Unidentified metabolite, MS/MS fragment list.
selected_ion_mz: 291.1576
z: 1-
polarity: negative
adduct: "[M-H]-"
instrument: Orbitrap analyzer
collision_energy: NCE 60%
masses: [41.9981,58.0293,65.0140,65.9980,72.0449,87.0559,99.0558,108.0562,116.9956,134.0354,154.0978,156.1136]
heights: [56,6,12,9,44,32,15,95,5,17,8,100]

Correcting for [M-H]-, the parent compound comes out at 291.1576 + 1.0073 = 292.1649 Da.
Tolerance 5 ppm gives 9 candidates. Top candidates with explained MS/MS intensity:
C13H20N6O2 +0.4 ppm, 99%
C13H28N2OS2 +2.0 ppm, 38%
C8H21ClN10 +3.3 ppm, 54%
C10H21FN6O3 -3.6 ppm, 94%
C12H24N2O6 +4.9 ppm, 38%
With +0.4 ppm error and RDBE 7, C13H20N6O2 fits the fragments better than the alternatives.
Reading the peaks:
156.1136 C7H14N3O-, loss of C6H5N3O
108.0562 C5H6N3-, loss of C8H13N3O2
87.0559 C3H7N2O-, loss of C10H12N4O
72.0449 C3H6NO-, loss of C10H13N5O
41.9981 CNO-, loss of C12H19N5O; cyanate
Here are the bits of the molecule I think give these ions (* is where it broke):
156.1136 *N1CCN(CC(=O)NC)CC1
108.0562 *Nc1ccnnc1C
87.0559 *N(*)CC(=O)NC
72.0449 *CC(=O)NC
Match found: C13H20N6O2 / C1CN(C(=O)Nc2ccnnc2C)CCN1CC(=O)NC
